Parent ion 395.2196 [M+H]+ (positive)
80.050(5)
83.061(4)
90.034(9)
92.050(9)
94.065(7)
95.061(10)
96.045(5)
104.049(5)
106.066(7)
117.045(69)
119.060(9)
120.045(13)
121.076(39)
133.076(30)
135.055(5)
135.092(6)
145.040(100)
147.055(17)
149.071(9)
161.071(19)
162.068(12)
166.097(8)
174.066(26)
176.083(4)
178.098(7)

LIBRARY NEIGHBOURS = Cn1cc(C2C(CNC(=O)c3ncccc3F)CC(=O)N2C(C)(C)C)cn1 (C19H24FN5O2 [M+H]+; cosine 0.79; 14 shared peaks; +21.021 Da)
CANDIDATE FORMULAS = C15H31ClF4N4O (+0.2 ppm), C14H31F4N4O2P (+0.6 ppm), C21H26N6O2 (+1.5 ppm), C20H33F3O2S (-7.6 ppm); 66 CHNOPSFCl formulas within 10 ppm
FORMULA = C21H26N6O2
FRAGMENTS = 174.066 C9H8N3O+; 162.068 C8H8N3O+; 161.071 C9H9N2O+; 147.055 C8H7N2O+; 145.040 C8H5N2O+; 133.076 C8H9N2+; 121.076 C7H9N2+; 117.045 C7H5N2+
SMILES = Cn1cc(C2C(CNC(=O)c3ccn4cncc4c3)CC(=O)N2C(C)(C)C)cn1
INSTRUMENT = Bruker timsTOF Pro 2
COLLISION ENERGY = 60 eV
CCS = 202.8
